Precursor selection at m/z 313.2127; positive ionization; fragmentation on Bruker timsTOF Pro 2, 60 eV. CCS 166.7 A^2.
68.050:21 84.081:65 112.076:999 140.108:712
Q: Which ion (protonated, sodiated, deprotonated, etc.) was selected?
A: [M+H]+
Q: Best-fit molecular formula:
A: C16H28N2O4
Q: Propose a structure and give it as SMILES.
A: O=C(N1CCCC(OCCO)C1)C1(N2CCOCC2)CCC1
